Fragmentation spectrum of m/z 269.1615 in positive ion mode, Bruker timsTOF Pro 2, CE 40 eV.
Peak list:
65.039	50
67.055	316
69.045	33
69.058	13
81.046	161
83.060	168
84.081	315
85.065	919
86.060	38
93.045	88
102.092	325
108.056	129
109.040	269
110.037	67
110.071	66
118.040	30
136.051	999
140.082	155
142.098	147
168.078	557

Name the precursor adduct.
[M+H]+
Formulas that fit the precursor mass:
C9H21FN4O4 (-1.7 ppm), C12H20N4O3 (+2.5 ppm), C12H23ClF2N2 (+9.1 ppm); 10 CHNOPSFCl formulas within 10 ppm
Chemical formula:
C12H20N4O3
Main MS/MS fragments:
168.078 C7H10N3O2+, 136.051 C6H6N3O+, 85.065 C5H9O+
Which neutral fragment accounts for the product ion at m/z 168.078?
C5H11NO
How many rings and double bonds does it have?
5
Canonical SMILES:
COCCn1cc(NC(=O)NCC2CCCO2)cn1
